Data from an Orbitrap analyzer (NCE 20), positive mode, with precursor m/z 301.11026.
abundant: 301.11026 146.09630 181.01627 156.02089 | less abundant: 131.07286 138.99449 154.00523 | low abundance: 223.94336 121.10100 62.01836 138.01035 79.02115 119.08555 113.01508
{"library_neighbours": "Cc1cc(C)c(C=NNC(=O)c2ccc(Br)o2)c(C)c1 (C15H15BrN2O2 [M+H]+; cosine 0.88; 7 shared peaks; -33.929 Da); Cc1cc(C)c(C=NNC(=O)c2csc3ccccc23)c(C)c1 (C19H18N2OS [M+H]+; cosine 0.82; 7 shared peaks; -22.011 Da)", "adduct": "[M+H]+", "neutral_mass": "300.1029", "formula": "C17H17ClN2O", "fragments": "181.01627 C8H6ClN2O+; 156.02089 C7H7ClNO+; 146.09630 C10H12N+", "smiles": "Cc1cc(C)c(C=NNC(=O)c2cccc(Cl)c2)c(C)c1", "name": "3-chloro-N'-(mesitylmethylene)benzohydrazide"}
